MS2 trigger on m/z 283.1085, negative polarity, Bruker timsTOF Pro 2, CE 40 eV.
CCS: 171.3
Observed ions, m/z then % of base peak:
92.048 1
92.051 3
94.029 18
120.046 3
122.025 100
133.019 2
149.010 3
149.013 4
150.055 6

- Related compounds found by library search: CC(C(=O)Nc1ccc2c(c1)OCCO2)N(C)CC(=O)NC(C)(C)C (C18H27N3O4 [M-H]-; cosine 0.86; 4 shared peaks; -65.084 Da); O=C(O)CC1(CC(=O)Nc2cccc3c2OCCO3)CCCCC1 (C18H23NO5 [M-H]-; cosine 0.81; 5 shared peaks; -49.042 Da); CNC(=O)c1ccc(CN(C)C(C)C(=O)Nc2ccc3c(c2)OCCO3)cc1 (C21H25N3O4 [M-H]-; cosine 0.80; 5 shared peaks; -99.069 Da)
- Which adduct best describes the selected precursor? [M-H]-
- Formulas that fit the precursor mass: C16H16N2O3 (-1.1 ppm), C9H21FN4OS2 (+6.0 ppm), C14H15F3N2O (+7.5 ppm), C12H12N8O (+8.3 ppm); 33 CHNOPSFCl formulas within 10 ppm
- What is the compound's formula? C16H16N2O3
- What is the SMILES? O=C(CNc1ccccc1)Nc1cccc2c1OCCO2
- Compound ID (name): N-(2,3-dihydro-1,4-benzodioxin-5-yl)-2-(phenylamino)acetamide
